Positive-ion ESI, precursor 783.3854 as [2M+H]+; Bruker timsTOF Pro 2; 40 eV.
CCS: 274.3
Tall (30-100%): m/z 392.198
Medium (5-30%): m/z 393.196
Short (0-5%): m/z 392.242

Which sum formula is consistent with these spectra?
C23H25N3O3
